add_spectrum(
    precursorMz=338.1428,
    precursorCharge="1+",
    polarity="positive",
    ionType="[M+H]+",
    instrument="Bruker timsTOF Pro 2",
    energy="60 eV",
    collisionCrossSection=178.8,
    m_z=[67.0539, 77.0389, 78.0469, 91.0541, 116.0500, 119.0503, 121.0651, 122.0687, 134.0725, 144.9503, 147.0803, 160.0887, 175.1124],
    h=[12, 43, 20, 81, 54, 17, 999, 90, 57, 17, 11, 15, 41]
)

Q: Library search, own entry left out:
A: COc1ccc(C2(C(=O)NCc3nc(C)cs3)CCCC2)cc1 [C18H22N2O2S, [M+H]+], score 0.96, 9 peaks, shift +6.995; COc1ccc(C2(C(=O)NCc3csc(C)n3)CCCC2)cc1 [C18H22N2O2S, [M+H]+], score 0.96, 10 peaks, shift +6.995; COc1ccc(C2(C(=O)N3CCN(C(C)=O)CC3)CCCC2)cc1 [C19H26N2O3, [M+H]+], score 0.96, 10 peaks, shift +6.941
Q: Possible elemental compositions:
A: C17H23NO4S (+2.2 ppm), C19H25Cl2N (-2.6 ppm), C12H21ClF5N3 (+3.3 ppm), C10H20FN7O3S (+6.8 ppm), C9H22ClF2N5O4 (+8.0 ppm); 50 CHNOPSFCl formulas within 10 ppm
Q: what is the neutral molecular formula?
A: C17H23NO4S
Q: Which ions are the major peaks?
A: 134.0725 C9H10O+; 121.0651 C8H9O+; 91.0541 C7H7+
Q: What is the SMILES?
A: C1(NC(=O)C2(c3ccc(OC)cc3)CCCC2)CCS(=O)(=O)C1
